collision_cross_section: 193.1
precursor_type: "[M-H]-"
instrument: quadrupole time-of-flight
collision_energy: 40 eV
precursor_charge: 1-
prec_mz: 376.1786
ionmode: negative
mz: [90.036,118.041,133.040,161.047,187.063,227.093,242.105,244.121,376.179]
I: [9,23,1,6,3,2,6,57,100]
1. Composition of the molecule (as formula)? C21H23N5O2
2. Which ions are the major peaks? 244.121 C12H14N5O-; 242.105 C12H12N5O-; 161.047 C7H5N4O-; 118.041 C6H4N3-; 90.036 C6H4N-
3. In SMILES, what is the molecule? O=C(NC1CCN(C(=O)CCc2ccccc2)CC1)c1cccc2nn[nH]c12
